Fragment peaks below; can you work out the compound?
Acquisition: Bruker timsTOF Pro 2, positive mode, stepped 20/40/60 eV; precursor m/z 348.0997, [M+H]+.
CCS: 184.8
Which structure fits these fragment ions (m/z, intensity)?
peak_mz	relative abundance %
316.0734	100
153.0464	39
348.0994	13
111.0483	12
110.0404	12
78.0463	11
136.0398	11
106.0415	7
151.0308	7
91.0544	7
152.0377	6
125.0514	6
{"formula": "C16H14FN3O5", "name": "methyl N-{2-fluoro-5-[2-(4-nitrophenyl)acetamido]phenyl}carbamate", "smiles": "COC(=O)Nc1cc(NC(=O)Cc2ccc([N+](=O)[O-])cc2)ccc1F"}
